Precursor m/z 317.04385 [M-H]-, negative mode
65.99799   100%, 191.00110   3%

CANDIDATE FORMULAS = C17H9F3O3 (+2.4 ppm), C23H10S (+2.5 ppm), C14H11ClN4O3 (-2.6 ppm), C11H14N2O7S (-3.3 ppm); 46 CHNOPSFCl formulas within 5 ppm
FORMULA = C14H11ClN4O3
FRAGMENTS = 65.99799 C3NO-
SMILES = COc1cc(C(=O)Nc2cnn(-c3ccccc3Cl)c2)on1
INSTRUMENT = Orbitrap ID-X
COLLISION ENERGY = 30% (normalized)
